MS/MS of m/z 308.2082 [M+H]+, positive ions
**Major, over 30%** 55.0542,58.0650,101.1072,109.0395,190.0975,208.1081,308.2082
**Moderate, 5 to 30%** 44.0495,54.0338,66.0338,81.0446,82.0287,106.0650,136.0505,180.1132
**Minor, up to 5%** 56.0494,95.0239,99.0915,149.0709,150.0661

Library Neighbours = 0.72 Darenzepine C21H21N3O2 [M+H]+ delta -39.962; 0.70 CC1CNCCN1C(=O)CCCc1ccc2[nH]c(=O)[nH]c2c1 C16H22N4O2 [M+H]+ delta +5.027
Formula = C15H25N5O2
Precursor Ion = C15H26N5O2+
Rdbe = 6
Smiles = COc1nccc(C(=O)NCC(C)(C)N2CCN(C)CC2)n1
Instrument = Orbitrap ID-X, MSn scans merged into one pseudo-MS2
Collision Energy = merged NCE 20/30/40/60
